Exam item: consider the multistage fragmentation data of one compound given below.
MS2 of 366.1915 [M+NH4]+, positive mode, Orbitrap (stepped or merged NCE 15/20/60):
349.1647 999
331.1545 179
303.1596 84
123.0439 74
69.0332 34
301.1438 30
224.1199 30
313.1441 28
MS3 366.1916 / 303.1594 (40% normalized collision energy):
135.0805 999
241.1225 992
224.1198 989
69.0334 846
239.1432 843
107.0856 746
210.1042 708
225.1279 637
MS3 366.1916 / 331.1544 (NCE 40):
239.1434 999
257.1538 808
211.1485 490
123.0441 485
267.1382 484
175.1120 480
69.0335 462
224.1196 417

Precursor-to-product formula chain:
C19H28NO6+, minus CH5NO2 gives C18H23O4+
C19H28NO6+, minus H5NO gives C19H23O5+
Molecular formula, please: C19H24O6
Chemotaxonomic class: Steroids and steroid derivatives / Steroid lactones
Which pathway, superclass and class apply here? Terpenoids; Triterpenoids; Quassinoids
Identify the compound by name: Eurycomalactone
Suggested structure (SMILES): CC1=CC(=O)C(O)C2(C)C1CC(=O)C1(C)C3C(=O)OC(C3C)C(O)C12
Known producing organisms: Eurycoma longifolia
